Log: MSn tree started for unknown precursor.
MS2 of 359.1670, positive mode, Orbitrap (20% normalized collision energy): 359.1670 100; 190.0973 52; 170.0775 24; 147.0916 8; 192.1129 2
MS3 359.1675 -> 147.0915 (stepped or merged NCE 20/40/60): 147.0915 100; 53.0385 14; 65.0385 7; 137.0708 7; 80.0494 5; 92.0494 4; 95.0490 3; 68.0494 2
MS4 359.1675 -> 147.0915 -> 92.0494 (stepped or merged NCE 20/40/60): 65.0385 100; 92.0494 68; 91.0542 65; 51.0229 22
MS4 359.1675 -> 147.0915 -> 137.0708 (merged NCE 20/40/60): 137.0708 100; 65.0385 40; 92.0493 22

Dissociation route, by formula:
C19H21F2N4O+ -(C10H10F2N2O)-> C9H11N2+ -(C3H5N)-> C6H6N+
Q: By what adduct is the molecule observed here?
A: [M+H]+
Q: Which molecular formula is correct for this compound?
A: C19H20F2N4O
Q: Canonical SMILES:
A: c1cc(F)c2c(c1F)CN(C(=O)NCCc1cnc(C3CC3)nc1)CC2
